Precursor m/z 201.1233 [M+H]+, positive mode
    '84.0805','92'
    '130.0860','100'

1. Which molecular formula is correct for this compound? C9H16N2O3
2. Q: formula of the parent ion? C9H17N2O3+
3. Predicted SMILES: CCNC(=O)NC1(C(=O)O)CCCC1
4. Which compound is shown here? 1-[(ethylcarbamoyl)amino]cyclopentane-1-carboxylic acid
5. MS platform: Orbitrap ID-X
6. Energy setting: 20% (normalized)
